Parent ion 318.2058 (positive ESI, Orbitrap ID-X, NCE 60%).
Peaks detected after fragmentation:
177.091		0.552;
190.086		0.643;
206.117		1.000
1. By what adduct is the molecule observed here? [M+H]+
2. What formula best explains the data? C19H27NO3
3. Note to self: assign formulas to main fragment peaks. 206.117 C12H16NO2+, 190.086 C11H12NO2+, 177.091 C11H13O2+
4. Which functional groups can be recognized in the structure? ketone; methoxy; tertiary amine; benzene ring
5. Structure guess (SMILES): COc1cc2c(cc1OC)C1C(CC(C)C)C(=O)CCN1CC2
